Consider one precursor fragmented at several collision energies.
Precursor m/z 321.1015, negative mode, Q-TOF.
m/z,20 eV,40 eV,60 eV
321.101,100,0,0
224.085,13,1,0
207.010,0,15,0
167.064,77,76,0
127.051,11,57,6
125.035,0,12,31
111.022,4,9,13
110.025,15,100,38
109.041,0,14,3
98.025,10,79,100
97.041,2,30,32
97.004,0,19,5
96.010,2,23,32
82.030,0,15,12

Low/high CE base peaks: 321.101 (C16H18ClN2O3-) / 98.025 (C4H4NO2-).
- By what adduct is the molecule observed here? [M-H]-
- Formula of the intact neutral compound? C16H19ClN2O3
- What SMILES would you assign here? c1(C(C(=O)N2CC3(CNC(=O)O3)C2)C(C)C)cccc(Cl)c1
- What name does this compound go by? 2-[2-(3-chlorophenyl)-3-methylbutanoyl]-5-oxa-2,7-diazaspiro[3.4]octan-6-one
